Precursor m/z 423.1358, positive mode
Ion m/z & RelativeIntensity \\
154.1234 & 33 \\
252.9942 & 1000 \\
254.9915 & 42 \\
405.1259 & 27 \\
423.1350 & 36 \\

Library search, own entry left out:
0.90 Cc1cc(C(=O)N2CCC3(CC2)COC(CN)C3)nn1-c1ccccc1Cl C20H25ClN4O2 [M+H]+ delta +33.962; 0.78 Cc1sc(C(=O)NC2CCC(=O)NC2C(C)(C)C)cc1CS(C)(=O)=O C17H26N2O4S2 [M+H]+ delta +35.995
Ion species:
[M+H]+
Neutral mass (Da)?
422.1276
Candidate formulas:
C20H24Cl2N4O2 (+2.1 ppm), C25H24Cl2N2 (-7.4 ppm), C15H33Cl2N2O3PS (-9.8 ppm); 224 CHNOPSFCl formulas within 10 ppm
Give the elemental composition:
C20H24Cl2N4O2
Fragment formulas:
252.9942 C11H7Cl2N2O+; 154.1234 C9H16NO+
Structure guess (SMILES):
Cc1cc(C(=O)N2CCC3(CC2)COC(CN)C3)nn1-c1ccc(Cl)cc1Cl
MS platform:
Bruker timsTOF Pro 2
CE:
40 eV
CCS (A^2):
204.1
